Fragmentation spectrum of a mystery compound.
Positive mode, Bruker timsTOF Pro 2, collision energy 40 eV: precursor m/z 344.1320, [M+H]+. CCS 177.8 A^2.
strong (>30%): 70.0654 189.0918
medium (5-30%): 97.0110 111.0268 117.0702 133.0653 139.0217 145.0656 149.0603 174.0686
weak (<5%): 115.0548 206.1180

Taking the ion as [M+H]+, the neutral mass is 344.1320 - 1.0073 = 343.1247 Da.
Formula: C19H21NO3S, +1.5 ppm, RDBE 10 (one of 65 candidates at 10 ppm).
Assigned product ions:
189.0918 C12H13O2+, loss of C7H9NOS
174.0686 C11H10O2+, loss of C8H12NOS
139.0217 C7H7OS+, loss of C12H15NO2
117.0702 C9H9+, loss of C10H13NO3S
111.0268 C6H7S+, loss of C13H15NO3
97.0110 C5H5S+, loss of C14H17NO3
70.0654 C4H8N+, loss of C15H14O3S; pyrrolinium (proline/pyrrolidine immonium)
These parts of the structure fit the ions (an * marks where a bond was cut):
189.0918 *CCCC(*)c1cccc2c1OCCO2
174.0686 *CCC(*)c1cccc2c1OCCO2
139.0217 *C(=O)CCc1ccsc1
111.0268 *CCc1ccsc1
Here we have 1-[2-(2,3-dihydro-1,4-benzodioxin-5-yl)pyrrolidin-1-yl]-3-(thiophen-3-yl)propan-1-one, C19H21NO3S, whose SMILES is c1(C2CCCN2C(=O)CCc2ccsc2)cccc2c1OCCO2.
